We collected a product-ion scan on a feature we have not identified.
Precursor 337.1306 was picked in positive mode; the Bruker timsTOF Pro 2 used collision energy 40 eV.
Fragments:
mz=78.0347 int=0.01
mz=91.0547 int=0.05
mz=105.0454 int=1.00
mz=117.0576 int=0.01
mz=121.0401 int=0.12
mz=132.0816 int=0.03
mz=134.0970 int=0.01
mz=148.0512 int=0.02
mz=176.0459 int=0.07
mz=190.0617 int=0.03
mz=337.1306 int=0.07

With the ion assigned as [M+H]+, the free molecule has mass 337.1306 - 1.0073 = 336.1233.
Note: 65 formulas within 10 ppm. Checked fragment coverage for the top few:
C15H17FN4O4 -0.2 ppm, 100%
C13H19F3N4OS +0.5 ppm, 100%
C11H16N10OS +1.2 ppm, 100%
C18H16N4O3 +3.2 ppm, 100%
C13H17ClN8O +5.8 ppm, 100%
Rather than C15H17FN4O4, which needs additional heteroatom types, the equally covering C18H16N4O3 is selected (+3.2 ppm, RDBE 13).
Assign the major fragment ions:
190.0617 C9H8N3O2+, loss of C9H9NO
176.0459 C8H6N3O2+, loss of C10H11NO
132.0816 C9H10N+, loss of C9H7N3O3
91.0547 C7H7+, loss of C11H10N4O3; benzyl/tropylium
Spectrum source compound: c1cnccc1-c1noc(C2OCC(=O)N(C)C2c2ccccc2)n1, C18H16N4O3.
